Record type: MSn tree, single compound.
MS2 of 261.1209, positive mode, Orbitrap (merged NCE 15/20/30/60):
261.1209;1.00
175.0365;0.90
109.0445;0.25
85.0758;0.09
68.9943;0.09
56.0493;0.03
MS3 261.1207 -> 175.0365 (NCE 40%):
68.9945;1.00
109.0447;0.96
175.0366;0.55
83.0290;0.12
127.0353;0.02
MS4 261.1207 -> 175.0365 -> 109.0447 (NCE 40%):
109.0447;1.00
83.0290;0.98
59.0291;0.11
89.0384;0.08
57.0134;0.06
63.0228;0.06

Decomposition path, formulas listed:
C12H16F3N2O+ -(C4H10N2)-> C8H6F3O+
ADDUCT	[M+H]+
FORMULA	C12H15F3N2O
NAME	1-[4-(trifluoromethoxy)benzyl]piperazine
SMILES	FC(F)(F)Oc1ccc(CN2CCNCC2)cc1
